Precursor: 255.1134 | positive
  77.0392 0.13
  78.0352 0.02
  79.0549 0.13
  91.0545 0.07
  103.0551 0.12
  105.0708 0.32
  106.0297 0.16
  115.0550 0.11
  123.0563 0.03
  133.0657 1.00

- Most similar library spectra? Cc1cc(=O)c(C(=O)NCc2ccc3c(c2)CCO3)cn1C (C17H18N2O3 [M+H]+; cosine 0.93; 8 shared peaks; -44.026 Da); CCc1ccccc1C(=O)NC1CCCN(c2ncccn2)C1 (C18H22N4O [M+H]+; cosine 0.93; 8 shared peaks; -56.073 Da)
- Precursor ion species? [M+H]+
- Mass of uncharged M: 254.1055
- What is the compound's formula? C15H14N2O2
- Assigned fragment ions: 133.0657 C9H9O+, 106.0297 C6H4NO+, 105.0708 C8H9+, 79.0549 C6H7+, 77.0392 C6H5+
- Substructure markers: 91.0545 = benzyl/tropylium; 77.0392 = phenyl
- Structure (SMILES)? N#Cc1ccc(CNC2c3ccccc3CC2O)o1
- Instrument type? Bruker timsTOF Pro 2
- CE: 20/40/60 eV combined
- Collision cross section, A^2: 162.1
